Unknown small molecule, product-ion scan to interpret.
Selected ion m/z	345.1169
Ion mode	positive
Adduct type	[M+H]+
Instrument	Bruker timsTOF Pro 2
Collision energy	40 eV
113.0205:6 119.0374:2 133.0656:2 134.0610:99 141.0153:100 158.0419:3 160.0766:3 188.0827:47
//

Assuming [M+H]+, subtracting the adduct gives 345.1169 - 1.0073 = 344.1096 Da for the neutral.
Of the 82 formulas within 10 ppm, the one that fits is C17H14F2N4O2 (+3.3 ppm, RDBE 12).
So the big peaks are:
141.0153 C7H3F2O+, loss of C10H12N4O
113.0205 C6H3F2+, loss of C11H12N4O2
Output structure COc1ccc(-c2nc(CNC(=O)c3c(F)cccc3F)n[nH]2)cc1, formula C17H14F2N4O2.
